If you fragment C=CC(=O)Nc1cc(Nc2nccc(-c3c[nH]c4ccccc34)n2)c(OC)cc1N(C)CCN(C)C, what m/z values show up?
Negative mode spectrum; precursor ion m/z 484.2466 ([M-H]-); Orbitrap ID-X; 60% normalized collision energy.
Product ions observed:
add_peak(209.083, 1.00) add_peak(341.115, 0.57) add_peak(355.130, 0.86) add_peak(425.172, 0.59)
